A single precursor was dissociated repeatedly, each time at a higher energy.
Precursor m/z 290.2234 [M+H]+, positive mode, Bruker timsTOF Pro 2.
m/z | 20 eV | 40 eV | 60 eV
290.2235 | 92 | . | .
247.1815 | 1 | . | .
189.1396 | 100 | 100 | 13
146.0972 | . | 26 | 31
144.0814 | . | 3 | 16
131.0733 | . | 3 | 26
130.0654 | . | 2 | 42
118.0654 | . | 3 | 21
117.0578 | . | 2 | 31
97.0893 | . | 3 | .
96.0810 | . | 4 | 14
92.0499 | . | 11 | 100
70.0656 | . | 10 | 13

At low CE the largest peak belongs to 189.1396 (C12H17N2+); by high CE, 92.0499 (C6H6N+) is largest.
{"fragments": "189.1396 C12H17N2+; 146.0972 C10H12N+; 144.0814 C10H10N+; 131.0733 C9H9N+; 130.0654 C9H8N+; 118.0654 C8H8N+; 117.0578 C8H7N+; 96.0810 C6H10N+", "formula": "C17H27N3O", "smiles": "CCC(C)NC(=O)CN1CCC(Cc2cccnc2)CC1"}
